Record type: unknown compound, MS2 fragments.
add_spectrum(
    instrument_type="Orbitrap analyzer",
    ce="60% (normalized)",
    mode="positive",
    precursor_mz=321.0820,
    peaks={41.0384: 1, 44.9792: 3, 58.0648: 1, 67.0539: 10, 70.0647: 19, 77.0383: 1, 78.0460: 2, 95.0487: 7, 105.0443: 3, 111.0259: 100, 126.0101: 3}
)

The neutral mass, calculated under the [M+H]+ assumption, is 321.0820 - 1.0073 = 320.0747 Da.
Q: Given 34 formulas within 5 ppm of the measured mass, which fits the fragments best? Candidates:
C15H17N2O2PS -0.3 ppm, 100%
C16H17ClN2OS -0.9 ppm, 100%
C14H13FN4O2S +1.2 ppm, 100%
C17H12N4OS +4.8 ppm, 100%
Explained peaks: C16H17ClN2OS ties C17H12N4OS. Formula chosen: C16H17ClN2OS (-0.9 ppm, RDBE 9).
Interpretation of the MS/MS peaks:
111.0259 C6H7S+, loss of C10H11ClN2O
105.0443 C6H5N2+, loss of C10H13ClOS
95.0487 C6H7O+, loss of C10H11ClN2S
70.0647 C4H8N+, loss of C12H10ClNOS
67.0539 C5H7+, loss of C11H11ClN2OS
Explained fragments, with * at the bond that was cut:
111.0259 *CCc1cccs1
70.0647 *CN(*)C1CC1
Taken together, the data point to O=C(Nc1ccccc1Cl)N(CCc1cccs1)C1CC1 (C16H17ClN2OS).
